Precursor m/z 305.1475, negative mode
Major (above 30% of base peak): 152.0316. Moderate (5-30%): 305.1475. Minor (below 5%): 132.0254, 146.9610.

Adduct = [M-H]-
Neutral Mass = 306.1544
Formula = C17H20F2N2O
Precursor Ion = C17H19F2N2O-
Fragments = 152.0316 C8H4F2N-
Smiles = CC1(C)CCC(NC(=O)c2cc3c(F)cc(F)cc3[nH]2)CC1
Instrument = Orbitrap ID-X
Collision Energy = 45% (normalized)
